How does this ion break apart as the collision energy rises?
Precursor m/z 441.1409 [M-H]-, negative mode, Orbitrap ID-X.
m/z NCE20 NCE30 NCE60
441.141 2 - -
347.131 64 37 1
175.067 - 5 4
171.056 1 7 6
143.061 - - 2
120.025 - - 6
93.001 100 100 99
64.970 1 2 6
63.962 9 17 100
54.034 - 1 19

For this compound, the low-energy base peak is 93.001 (C2H5O2S-) and the high-energy base peak is 63.962 (O2S-).
Can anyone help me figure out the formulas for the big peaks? 347.131 C20H16FN4O-, 93.001 C2H5O2S-, 63.962 O2S-, 54.034 C3H4N-
Elemental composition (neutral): C22H23FN4O3S
Output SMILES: CCS(=O)(=O)N1CCCc2cc(NC(=O)c3cc(-c4ccc(F)cc4)nn3C)ccc21
